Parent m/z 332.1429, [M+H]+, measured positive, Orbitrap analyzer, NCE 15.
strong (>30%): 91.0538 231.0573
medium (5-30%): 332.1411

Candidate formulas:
C15H15F2N7 (-0.2 ppm), C11H20F3N3O5 (+0.4 ppm), C17H21N3O2S (+0.5 ppm), C12H24F3N3S2 (-2.3 ppm), C11H24Cl2FN5O (+4.3 ppm); 27 CHNOPSFCl formulas within 5 ppm
Which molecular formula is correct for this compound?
C17H21N3O2S
Which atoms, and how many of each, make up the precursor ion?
C17H22N3O2S+
Q: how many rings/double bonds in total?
9
Structure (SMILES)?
CCc1nnc(C2CCN(C(=O)c3ccccc3OC)CC2)s1
